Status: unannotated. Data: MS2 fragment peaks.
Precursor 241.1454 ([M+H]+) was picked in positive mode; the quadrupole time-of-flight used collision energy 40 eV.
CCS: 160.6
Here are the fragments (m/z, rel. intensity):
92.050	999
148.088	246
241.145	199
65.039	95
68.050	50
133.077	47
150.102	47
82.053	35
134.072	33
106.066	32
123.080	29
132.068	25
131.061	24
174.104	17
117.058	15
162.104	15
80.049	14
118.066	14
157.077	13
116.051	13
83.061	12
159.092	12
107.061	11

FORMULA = C14H16N4
SMILES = Cc1cc(NCc2ccncc2)nc(C2CC2)n1
